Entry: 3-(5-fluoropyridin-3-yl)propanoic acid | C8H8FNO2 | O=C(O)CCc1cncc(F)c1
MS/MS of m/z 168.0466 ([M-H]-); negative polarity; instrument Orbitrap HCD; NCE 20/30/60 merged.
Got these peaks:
**Tall (> 30 %)** 96.0252 [C5H3FN-] 124.0569 [C7H7FN-]
**Medium (5–30 %)** 76.0188 [C5H2N-] 168.0470 [C8H7FNO2-] 50.0032 122.0409 [C7H5FN-]
**Short (≤ 5 %)** 49.0079
